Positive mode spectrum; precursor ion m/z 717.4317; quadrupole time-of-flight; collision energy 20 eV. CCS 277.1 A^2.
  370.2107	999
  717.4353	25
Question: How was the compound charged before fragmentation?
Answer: [2M+Na]+
Question: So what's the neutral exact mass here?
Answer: 347.2209
Question: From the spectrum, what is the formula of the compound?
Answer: C19H29N3O3
Question: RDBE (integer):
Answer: 7
